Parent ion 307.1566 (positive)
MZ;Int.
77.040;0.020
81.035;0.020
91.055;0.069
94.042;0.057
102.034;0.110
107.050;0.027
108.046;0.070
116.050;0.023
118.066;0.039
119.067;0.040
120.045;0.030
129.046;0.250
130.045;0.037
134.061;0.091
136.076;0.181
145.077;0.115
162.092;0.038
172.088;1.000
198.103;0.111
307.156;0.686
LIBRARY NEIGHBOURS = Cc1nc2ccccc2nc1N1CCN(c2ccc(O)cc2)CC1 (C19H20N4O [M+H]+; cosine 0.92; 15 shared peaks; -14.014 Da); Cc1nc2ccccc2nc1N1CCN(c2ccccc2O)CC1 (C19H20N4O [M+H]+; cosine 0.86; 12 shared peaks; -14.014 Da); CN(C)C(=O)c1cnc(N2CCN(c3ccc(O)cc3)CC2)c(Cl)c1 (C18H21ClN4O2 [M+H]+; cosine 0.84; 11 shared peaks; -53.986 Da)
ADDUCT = [M+H]+
FORMULA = C18H18N4O
FRAGMENTS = 172.088 C10H10N3+, 136.076 C8H10NO+, 129.046 C8H5N2+
RDBE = 12
SMILES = Oc1ccc(N2CCN(c3cnc4ccccc4n3)CC2)cc1
INSTRUMENT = Bruker timsTOF Pro 2
COLLISION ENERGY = 20/40/60 eV combined
CCS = 177.5
